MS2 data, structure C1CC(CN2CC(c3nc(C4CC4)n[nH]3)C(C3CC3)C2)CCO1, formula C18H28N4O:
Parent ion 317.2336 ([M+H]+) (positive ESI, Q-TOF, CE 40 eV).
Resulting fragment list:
S [30-100%]: m/z 317.2339 [C18H29N4O+]; 190.1345 [C11H16N3+]; 148.0872 [C8H10N3+]; 99.0806 [C6H11O+]
M [5-30%]: m/z 315.2191; 231.1611 [C13H19N4+]; 219.1606 [C12H19N4+]; 208.1697 [C13H22NO+]; 176.1177 [C10H14N3+]; 160.0883 [C9H10N3+]; 136.0869 [C7H10N3+]; 122.0962 [C8H12N+]; 110.0714 [C5H8N3+]; 97.0650 [C6H9O+]; 81.0699 [C6H9+]; 69.0700 [C5H9+]
